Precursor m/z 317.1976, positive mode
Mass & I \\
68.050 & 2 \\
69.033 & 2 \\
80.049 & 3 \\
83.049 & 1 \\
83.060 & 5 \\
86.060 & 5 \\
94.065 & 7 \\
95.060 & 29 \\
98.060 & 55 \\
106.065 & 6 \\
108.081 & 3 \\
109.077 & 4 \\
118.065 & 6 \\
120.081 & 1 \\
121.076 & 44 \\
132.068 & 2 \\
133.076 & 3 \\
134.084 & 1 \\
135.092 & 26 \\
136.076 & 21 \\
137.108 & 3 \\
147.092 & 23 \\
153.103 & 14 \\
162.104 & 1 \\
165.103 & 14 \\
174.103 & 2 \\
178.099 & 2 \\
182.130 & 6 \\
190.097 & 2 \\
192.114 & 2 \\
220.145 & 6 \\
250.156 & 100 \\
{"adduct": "[M+H]+", "candidate_formulas": "C17H24N4O2 (+1.3 ppm), C12H25ClN8 (+4.0 ppm), C15H23F3N4 (+9.0 ppm); 19 CHNOPSFCl formulas within 10 ppm", "formula": "C17H24N4O2", "fragments": "250.156 C13H20N3O2+, 135.092 C8H11N2+, 121.076 C7H9N2+, 98.060 C5H8NO+, 95.060 C5H7N2+", "rdbe": "8", "groups": "amide; alcohol; pyrrolidine; pyrazole", "name": "1-[(3S,4R)-3-(hydroxymethyl)-4-(1-methyl-1H-pyrazol-4-yl)pyrrolidin-1-yl]-4-(1H-pyrrol-1-yl)butan-1-one", "smiles": "Cn1cc(C2CN(C(=O)CCCn3cccc3)CC2CO)cn1", "instrument": "Bruker timsTOF Pro 2", "collision_energy": "40 eV", "ccs": "176.1"}
